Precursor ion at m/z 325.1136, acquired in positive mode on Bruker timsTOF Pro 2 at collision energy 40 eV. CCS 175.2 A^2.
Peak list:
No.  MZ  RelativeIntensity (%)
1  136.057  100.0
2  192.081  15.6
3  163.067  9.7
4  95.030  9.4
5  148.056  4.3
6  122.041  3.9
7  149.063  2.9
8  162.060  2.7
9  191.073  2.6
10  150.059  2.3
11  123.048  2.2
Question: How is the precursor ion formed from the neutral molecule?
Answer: [M+H]+
Question: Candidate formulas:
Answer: C14H17FN4O2S (+2.2 ppm), C13H19ClF2N2O3 (+3.4 ppm), C13H21FO6S (+6.3 ppm), C15H18FN2O3P (+7.5 ppm); 64 CHNOPSFCl formulas within 10 ppm
Question: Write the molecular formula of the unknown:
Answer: C14H17FN4O2S
Question: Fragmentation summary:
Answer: 95.030 C6H4F+
Question: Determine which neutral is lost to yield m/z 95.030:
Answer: C8H14N4O2S
Question: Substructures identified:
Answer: sulfonamide; benzene ring; aryl fluoride
Question: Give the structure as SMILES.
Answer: C=CCCCS(=O)(=O)Nc1nnn(-c2ccc(F)cc2)c1C
